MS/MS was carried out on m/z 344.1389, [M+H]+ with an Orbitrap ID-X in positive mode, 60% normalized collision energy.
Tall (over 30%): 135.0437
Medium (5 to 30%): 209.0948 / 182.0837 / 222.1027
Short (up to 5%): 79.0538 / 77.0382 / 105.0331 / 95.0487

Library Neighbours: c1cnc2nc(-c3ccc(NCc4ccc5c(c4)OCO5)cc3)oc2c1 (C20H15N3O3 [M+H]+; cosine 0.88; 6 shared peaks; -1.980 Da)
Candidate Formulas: C21H17N3O2 (-1.3 ppm), C11H26N3O5PS (-4.2 ppm), C12H26ClN3O4S (-4.8 ppm); 31 CHNOPSFCl formulas within 5 ppm
Formula: C21H17N3O2
Fragments: 222.1027 C14H12N3+, 209.0948 C13H11N3+, 135.0437 C8H7O2+, 79.0538 C6H7+
Diagnostic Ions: 135.0437 = methylenedioxybenzyl or methoxybenzoyl, 77.0382 = phenyl
Groups: aniline nitrogen; benzene ring; imidazole
Smiles: O1COc2cc(CNc3cccc(-c4nc5ccccc5[nH]4)c3)ccc21
